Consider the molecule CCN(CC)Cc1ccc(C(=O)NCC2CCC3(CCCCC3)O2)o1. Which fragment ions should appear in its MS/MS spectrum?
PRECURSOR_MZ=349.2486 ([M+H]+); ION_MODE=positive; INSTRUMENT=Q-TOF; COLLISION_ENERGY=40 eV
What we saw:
  {67.0544, 7}
  {79.0541, 11}
  {81.0334, 36}
  {83.0491, 28}
  {91.0545, 71}
  {93.0701, 13}
  {95.0859, 26}
  {100.0397, 11}
  {105.0701, 28}
  {107.0861, 8}
  {109.0288, 35}
  {112.0398, 7}
  {119.0860, 14}
  {121.1017, 20}
  {125.0237, 11}
  {131.0861, 9}
  {133.1016, 100}
  {137.0968, 12}
  {151.1120, 8}
  {176.1081, 10}
CCS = 197.1
